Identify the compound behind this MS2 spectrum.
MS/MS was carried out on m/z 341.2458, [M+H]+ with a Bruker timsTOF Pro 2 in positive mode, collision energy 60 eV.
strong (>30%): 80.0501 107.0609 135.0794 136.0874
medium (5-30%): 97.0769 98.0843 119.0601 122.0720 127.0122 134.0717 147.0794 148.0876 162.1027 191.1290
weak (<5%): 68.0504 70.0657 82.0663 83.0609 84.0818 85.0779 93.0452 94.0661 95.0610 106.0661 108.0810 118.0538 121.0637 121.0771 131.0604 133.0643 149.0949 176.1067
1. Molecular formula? C19H28N6
2. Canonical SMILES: c1cc(C(NCc2cnc(N3CCN(C)CC3)nc2)C(C)C)ccn1
